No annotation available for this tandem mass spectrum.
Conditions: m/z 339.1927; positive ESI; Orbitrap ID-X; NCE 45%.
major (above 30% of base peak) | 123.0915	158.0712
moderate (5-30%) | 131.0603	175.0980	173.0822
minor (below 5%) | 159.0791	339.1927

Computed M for [M+H]+: 339.1927 - 1.0073 = 338.1854
Within 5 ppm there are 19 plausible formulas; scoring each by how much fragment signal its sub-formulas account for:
C18H22N6O -0.3 ppm, 100%
C18H30N2S2 +1.1 ppm, 62%
C15H23FN6O2 -3.6 ppm, 100%
C17H26N2O5 +3.7 ppm, 62%
Equal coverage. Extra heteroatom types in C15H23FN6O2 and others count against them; C18H22N6O stands (-0.3 ppm, RDBE 11).
The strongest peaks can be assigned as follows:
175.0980 C9H11N4+, loss of C9H12N2O
173.0822 C9H9N4+, loss of C9H14N2O
158.0712 C9H8N3+, loss of C9H15N3O
131.0603 C8H7N2+, loss of C10H16N4O
123.0915 C7H11N2+, loss of C11H12N4O
Identified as Cc1nn(C)c(C)c1CCC(=O)NCc1ccc(-n2ccnc2)nc1 (molecular formula C18H22N6O).
